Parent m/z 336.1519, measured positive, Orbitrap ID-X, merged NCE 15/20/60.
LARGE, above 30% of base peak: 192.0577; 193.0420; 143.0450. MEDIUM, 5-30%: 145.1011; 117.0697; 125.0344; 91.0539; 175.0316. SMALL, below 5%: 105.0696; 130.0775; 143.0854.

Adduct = [M+H]+
Fragments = 192.0577 C6H8F2N3O2+; 145.1011 C11H13+; 117.0697 C9H9+
Formula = C17H19F2N3O2
Rdbe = 9
Groups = amide, benzene ring, pyrazole
Smiles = Cn1nc(C(=O)NC2(C)CCCc3ccccc32)cc1OC(F)F
